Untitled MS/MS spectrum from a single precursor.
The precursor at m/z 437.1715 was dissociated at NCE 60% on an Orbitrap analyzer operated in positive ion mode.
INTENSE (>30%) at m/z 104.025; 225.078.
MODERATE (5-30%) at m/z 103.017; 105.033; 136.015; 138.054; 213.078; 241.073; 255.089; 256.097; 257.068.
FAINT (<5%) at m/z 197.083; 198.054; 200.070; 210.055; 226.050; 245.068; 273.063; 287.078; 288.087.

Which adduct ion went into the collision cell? [M+H]+. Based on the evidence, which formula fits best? C24H24N2O6. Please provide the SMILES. COc1ccc(OC)c(NC(=O)c2ccc(C(=O)Nc3cc(OC)ccc3OC)cc2)c1. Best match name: N,N'-bis(2,5-dimethoxyphenyl)terephthalamide.
